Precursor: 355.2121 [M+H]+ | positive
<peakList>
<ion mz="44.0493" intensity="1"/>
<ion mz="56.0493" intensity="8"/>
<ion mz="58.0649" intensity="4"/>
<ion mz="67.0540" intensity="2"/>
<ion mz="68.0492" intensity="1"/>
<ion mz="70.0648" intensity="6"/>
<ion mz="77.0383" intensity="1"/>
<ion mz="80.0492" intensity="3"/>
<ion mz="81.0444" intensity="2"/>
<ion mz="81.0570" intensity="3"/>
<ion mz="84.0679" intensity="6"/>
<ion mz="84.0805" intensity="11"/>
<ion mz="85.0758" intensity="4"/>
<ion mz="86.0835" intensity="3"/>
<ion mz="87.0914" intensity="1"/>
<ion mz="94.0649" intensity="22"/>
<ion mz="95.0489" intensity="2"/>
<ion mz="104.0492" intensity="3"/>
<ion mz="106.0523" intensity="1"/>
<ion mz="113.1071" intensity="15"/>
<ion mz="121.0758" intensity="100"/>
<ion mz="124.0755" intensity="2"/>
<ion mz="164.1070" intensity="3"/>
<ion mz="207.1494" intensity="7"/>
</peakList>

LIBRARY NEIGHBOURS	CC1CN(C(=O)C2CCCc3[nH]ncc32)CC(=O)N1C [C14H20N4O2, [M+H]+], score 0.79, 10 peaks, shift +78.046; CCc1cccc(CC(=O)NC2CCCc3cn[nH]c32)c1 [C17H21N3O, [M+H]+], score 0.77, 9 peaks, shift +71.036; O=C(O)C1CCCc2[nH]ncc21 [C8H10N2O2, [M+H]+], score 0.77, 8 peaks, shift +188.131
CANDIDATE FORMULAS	C20H26N4O2 (-2.1 ppm), C11H28FN8O2P (-2.4 ppm), C12H28ClFN8O (-2.9 ppm), C17H35FO2S2 (-4.0 ppm), C14H31ClN4O4 (+4.1 ppm); 21 CHNOPSFCl formulas within 5 ppm
FORMULA	C20H26N4O2
SMILES	O=C(C1CCc2[nH]ncc2C1)N1CCN(CCOc2ccccc2)CC1
NAME	5-[4-(2-phenoxyethyl)piperazine-1-carbonyl]-4,5,6,7-tetrahydro-1H-indazole
INSTRUMENT	Orbitrap ID-X
COLLISION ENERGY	NCE 60%
